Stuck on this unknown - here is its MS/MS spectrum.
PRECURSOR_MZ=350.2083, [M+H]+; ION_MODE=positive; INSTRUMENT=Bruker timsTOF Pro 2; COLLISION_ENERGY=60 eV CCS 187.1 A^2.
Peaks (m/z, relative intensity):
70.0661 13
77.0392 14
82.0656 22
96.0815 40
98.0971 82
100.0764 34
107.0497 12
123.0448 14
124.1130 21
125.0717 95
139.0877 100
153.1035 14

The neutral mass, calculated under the [M+H]+ assumption, is 350.2083 - 1.0073 = 349.2010 Da.
Tolerance 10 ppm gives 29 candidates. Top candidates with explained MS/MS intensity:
C11H27N9O2S +0.5 ppm, 100%
C18H27N3O4 +2.5 ppm, 100%
C12H28N7O3P +5.4 ppm, 100%
C11H24FN9O3 +6.9 ppm, 100%
C13H25F2N7O2 -7.9 ppm, 100%
Result: C18H27N3O4 (+2.5 ppm, RDBE 7). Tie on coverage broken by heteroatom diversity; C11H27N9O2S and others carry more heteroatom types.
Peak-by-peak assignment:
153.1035 C8H13N2O+, loss of C10H15NO3
139.0877 C7H11N2O+, loss of C11H17NO3
125.0717 C6H9N2O+, loss of C12H19NO3
124.1130 C8H14N+, loss of C10H14N2O4
123.0448 C7H7O2+, loss of C11H21N3O2
100.0764 C5H10NO+, loss of C13H18N2O3
98.0971 C6H12N+, loss of C12H16N2O4
96.0815 C6H10N+, loss of C12H18N2O4
82.0656 C5H8N+, loss of C13H20N2O4
Substructure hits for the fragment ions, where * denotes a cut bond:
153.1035 *CCC(CC*)N1CCNC1=O
123.0448 *Oc1ccc(OC)cc1
98.0971 *CN1CCC(*)CC1
96.0815 *CN1CCC(*)CC1
Name: 1-{1-[2-hydroxy-3-(4-methoxyphenoxy)propyl]piperidin-4-yl}imidazolidin-2-one; Formula: C18H27N3O4; SMILES: COc1ccc(OCC(O)CN2CCC(N3CCNC3=O)CC2)cc1
